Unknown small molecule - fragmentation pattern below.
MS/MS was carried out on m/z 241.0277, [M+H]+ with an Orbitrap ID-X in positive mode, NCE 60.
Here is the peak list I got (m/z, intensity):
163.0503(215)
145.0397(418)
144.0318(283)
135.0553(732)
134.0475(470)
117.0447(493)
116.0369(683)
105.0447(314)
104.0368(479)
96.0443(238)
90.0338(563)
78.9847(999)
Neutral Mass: 240.0205
Precursor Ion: C9H9N2O4S+
Fragments: 163.0503 C8H7N2O2+; 145.0397 C8H5N2O+; 144.0318 C8H4N2O+; 135.0553 C7H7N2O+; 134.0475 C7H6N2O+; 117.0447 C7H5N2+; 116.0369 C7H4N2+; 78.9847 CH3O2S+
Formula: C9H8N2O4S
Rdbe: 7
Groups: carboxylic acid, sulfone, pyridine, imidazole
Smiles: CS(=O)(=O)c1nc(C(=O)O)c2ccccn12
